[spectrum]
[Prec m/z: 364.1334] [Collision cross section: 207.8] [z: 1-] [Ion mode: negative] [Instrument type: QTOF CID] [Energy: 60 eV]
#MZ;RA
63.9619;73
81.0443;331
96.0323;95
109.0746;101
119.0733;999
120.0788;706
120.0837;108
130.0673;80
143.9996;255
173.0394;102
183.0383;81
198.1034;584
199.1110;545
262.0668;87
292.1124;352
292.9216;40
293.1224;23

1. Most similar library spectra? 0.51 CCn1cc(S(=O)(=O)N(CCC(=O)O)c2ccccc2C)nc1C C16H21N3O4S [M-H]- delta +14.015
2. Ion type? [M-H]-
3. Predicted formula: C17H23N3O4S
4. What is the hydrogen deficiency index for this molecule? 8
5. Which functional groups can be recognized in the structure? carboxylic acid; aniline nitrogen; sulfonamide; benzene ring; imidazole
6. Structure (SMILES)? CCn1cc(S(=O)(=O)N(CCC(=O)O)c2cc(C)cc(C)c2)nc1C
7. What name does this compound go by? 3-[N-(3,5-dimethylphenyl)-1-ethyl-2-methyl-1H-imidazole-4-sulfonamido]propanoic acid
